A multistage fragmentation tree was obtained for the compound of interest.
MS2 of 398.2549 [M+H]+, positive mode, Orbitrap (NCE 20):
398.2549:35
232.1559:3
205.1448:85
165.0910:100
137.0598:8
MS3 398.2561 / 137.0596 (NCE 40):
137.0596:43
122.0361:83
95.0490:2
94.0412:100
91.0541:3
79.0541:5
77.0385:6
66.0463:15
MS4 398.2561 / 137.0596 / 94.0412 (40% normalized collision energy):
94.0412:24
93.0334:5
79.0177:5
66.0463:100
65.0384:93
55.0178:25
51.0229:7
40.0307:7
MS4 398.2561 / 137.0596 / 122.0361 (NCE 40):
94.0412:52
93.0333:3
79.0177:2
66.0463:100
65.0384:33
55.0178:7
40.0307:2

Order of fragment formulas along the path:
C22H32N5O2+, minus C14H23N5 gives C8H9O2+, minus C2H3O gives C6H6O+
C22H32N5O2+, minus C14H23N5 gives C8H9O2+, minus CH3 gives C7H6O2+
- Formula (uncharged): C22H31N5O2
- SMILES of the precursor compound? CCOc1ccc(CN2CCc3nc(N4CCN(C)CC4)ncc3C2)cc1OC
- What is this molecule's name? 1-{6-[(4-ETHOXY-3-METHOXYPHENYL)METHYL]-5H,6H,7H,8H-PYRIDO[4,3-D]PYRIMIDIN-2-YL}-4-METHYLPIPERAZINE
